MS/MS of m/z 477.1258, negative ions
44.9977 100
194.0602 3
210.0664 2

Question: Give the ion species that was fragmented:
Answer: [M+HCOO]-
Question: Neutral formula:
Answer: C22H25ClN2O3S
Question: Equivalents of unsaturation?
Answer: 11
Question: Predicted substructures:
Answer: amide; aniline nitrogen; sulfonamide; benzene ring; aryl chloride
Question: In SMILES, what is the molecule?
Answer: CS(=O)(=O)N(Cc1ccccc1Cl)c1ccc(C(=O)NC2CC3CCC2C3)cc1
Question: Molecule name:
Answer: N-bicyclo[2.2.1]hept-2-yl-4-[(2-chlorobenzyl)(methylsulfonyl)amino]benzamide
Question: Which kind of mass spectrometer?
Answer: Orbitrap ID-X
Question: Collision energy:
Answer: NCE 60%
